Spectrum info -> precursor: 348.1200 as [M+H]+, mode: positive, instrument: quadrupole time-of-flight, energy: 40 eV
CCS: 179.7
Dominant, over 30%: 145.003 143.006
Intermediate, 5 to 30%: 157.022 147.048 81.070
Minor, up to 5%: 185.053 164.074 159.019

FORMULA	C16H23ClFNO2S
SMILES	CC(C)C(NCC1CCS(=O)(=O)CC1)c1ccc(Cl)cc1F
